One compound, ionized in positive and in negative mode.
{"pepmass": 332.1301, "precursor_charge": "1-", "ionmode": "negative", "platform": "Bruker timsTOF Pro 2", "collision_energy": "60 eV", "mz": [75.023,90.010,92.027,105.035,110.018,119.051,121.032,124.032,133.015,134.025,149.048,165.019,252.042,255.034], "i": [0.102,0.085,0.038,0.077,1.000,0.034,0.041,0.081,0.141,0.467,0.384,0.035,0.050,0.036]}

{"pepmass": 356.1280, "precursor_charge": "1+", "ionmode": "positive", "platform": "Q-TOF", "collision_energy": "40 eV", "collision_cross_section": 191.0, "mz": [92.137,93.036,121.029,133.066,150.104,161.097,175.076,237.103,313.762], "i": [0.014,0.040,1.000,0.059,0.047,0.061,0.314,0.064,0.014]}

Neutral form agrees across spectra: 333.1374 from 332.1301 as [M-H]-; 333.1388 from 356.1280 as [M+Na]+.
FORMULA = C18H20FNO4
FRAGMENTS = from the [M-H]- precursor, 149.048 C8H7NO2-, 134.025 C7H4NO2-, 133.015 C7H3NO2-, 110.018 C6H3FO-, 75.023 C6H3-
SMILES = COc1ccc(OC)c(C(C)NC(=O)c2ccc(OC)c(F)c2)c1
